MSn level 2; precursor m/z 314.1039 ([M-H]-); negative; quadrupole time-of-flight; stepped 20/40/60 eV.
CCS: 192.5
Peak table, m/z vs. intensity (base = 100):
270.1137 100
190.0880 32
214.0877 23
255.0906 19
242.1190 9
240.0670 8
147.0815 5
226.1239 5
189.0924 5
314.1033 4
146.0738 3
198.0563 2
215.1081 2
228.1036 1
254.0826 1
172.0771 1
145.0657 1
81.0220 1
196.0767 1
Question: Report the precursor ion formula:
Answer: C17H16NO5-
Question: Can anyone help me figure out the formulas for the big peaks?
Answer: 270.1137 C16H16NO3-, 255.0906 C15H13NO3-, 242.1190 C15H16NO2-, 240.0670 C14H10NO3-, 226.1239 C15H16NO-, 214.0877 C13H12NO2-, 190.0880 C11H12NO2-, 147.0815 C10H11O-
Question: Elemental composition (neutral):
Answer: C17H17NO5
Question: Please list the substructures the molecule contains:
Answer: carboxylic acid, amide, benzene ring, furan
Question: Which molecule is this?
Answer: 5-{[(2,2-dimethyl-2,3-dihydro-1-benzofuran-6-yl)formamido]methyl}furan-2-carboxylic acid
Question: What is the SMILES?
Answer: C1(C)(C)Cc2ccc(C(=O)NCc3ccc(C(=O)O)o3)cc2O1
